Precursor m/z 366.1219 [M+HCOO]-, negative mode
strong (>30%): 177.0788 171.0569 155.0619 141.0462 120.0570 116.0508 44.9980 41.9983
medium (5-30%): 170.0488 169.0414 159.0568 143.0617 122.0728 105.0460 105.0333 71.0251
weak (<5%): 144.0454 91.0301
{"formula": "C17H15N5O2", "smiles": "Cn1cccc1-c1noc(CNC(=O)c2ccc3[nH]ccc3c2)n1", "instrument": "Orbitrap ID-X", "collision_energy": "NCE 60"}
